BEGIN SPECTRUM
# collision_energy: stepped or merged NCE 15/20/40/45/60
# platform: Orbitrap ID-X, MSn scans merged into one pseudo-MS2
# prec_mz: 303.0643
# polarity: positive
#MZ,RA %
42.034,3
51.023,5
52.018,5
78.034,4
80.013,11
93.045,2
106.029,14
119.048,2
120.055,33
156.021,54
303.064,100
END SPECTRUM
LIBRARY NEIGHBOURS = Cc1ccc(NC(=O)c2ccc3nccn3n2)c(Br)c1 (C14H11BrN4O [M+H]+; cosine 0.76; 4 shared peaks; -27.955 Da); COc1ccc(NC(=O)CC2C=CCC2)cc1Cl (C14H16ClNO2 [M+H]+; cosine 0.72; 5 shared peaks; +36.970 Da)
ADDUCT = [M+H]+
NEUTRAL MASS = 302.0571
FORMULA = C14H11ClN4O2
PRECURSOR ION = C14H12ClN4O2+
RDBE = 11
SMILES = COc1ccc(NC(=O)c2ccc3nccn3n2)cc1Cl
